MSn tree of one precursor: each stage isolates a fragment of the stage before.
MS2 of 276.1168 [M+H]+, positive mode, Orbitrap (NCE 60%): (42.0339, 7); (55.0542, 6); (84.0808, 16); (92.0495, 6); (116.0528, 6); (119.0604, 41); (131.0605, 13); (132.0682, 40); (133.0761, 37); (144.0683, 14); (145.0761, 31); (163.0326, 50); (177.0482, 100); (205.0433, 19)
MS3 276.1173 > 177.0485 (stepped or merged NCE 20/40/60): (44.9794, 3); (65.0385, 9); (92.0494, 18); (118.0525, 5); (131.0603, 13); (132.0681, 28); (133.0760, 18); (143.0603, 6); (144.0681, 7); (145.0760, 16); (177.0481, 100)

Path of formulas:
C14H18N3OS+ -(C5H9NO)-> C9H9N2S+
formula: C14H17N3OS
smiles: CC1CN(C(=O)CSc2nc3ccccc3n2C)C1
